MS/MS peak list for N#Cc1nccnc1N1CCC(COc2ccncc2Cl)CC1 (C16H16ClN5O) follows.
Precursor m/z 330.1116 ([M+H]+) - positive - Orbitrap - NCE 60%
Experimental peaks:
TALL	69.0695,133.0504,147.0661,201.1131
MEDIUM	41.0384,55.0539,79.0538,81.0694,97.0392,130.0049,156.0551,159.0661,173.0818,174.1022,184.0866,186.0897
